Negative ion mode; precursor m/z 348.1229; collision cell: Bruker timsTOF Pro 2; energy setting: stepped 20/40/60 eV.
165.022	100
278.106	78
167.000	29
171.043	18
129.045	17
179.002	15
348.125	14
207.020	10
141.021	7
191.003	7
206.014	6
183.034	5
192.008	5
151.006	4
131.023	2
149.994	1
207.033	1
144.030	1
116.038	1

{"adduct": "[M-H]-", "neutral_mass": "349.1306", "formula": "C16H20ClN5O2", "precursor_ion": "C16H19ClN5O2-", "groups": "amide, benzene ring, aryl chloride", "smiles": "CC(=O)Nc1ccc(Cl)cc1NC(=O)c1cn(CCC(C)C)nn1"}
